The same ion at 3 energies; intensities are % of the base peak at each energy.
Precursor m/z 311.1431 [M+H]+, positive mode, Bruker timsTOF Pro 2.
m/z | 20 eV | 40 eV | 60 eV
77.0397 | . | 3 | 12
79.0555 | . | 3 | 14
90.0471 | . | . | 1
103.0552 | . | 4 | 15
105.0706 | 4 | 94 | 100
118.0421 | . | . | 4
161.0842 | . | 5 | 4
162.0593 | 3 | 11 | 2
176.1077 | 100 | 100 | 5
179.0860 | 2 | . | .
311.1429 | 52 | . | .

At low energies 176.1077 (C11H14NO+) dominates the spectrum; 105.0706 (C8H9+) does so at high energies.
Which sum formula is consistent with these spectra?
C15H22N2O3S
Report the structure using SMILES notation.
CC(C(=O)NCCN1CCS(=O)(=O)CC1)c1ccccc1
